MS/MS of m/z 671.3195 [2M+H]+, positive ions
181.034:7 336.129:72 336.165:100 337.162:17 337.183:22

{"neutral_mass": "335.1555", "formula": "C18H25NO3S", "instrument": "Bruker timsTOF Pro 2", "collision_energy": "40 eV", "ccs": "245.8"}
